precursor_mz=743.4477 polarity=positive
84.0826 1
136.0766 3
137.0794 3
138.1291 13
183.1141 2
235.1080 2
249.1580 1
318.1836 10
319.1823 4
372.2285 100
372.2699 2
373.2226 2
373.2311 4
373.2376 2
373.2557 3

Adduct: [2M+H]+
Formula: C21H29N3O3
Precursor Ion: C42H59N6O6+
Fragments: 372.2285 C21H30N3O3+; 138.1291 C9H16N+
Groups: amide, lactam, methoxy, tertiary amine, benzene ring, piperidine
Smiles: C1CC(NC(=O)C2CC(=O)N(c3ccccc3OC)C2)CCN1CC1CC1
Instrument: Bruker timsTOF Pro 2
Collision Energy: 60 eV
Ccs: 275.8
